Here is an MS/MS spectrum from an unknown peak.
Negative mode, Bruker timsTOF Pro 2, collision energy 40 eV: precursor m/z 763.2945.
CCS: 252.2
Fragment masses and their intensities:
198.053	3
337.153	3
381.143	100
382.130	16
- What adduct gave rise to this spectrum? [2M-H]-
- Which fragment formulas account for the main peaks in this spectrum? 381.143 C19H20F3N2O3-, 198.053 C10H7F3N-
- Molecular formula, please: C19H21F3N2O3
- Determine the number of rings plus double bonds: 9
- Present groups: carboxylic acid; amide; benzene ring; indole; piperidine; trifluoromethyl
- Tentative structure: Cn1c(C(=O)N2CCCCC2CCC(=O)O)cc2cc(C(F)(F)F)ccc21
